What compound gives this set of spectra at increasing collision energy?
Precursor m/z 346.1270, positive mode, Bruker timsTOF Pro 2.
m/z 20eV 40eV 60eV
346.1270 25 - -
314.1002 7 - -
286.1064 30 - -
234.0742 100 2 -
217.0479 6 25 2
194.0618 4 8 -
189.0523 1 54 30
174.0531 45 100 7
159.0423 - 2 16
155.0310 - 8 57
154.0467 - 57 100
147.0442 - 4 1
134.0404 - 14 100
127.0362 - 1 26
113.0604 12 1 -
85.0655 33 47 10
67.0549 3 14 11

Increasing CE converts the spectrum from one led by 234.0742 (C10H11F3NO2+) to one led by 154.0467 (C8H6F2N+).
Adduct: [M+H]+
Fragments: 286.1064 C16H16NO4+, 234.0742 C10H11F3NO2+, 217.0479 C10H8F3O2+, 189.0523 C9H8F3O+, 174.0531 C8H7F3N+, 159.0423 C8H6F3+, 154.0467 C8H6F2N+, 113.0604 C6H9O2+
Formula: C16H18F3NO4
Smiles: FC(F)(F)c1ccccc1C(NC(=O)C1CCOCC1)C(=O)OC
